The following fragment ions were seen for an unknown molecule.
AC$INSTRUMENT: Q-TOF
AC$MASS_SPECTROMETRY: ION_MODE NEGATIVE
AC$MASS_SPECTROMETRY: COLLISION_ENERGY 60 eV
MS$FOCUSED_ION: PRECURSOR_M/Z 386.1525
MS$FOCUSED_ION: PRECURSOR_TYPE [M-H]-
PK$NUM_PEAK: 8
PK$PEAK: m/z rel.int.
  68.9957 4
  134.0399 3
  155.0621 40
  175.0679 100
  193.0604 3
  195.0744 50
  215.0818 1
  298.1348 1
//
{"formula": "C18H24F3N3OS", "smiles": "FC(F)(F)c1nc(C)nc2c1CC(C(=O)NC1CCCC(SC)C1)CC2"}
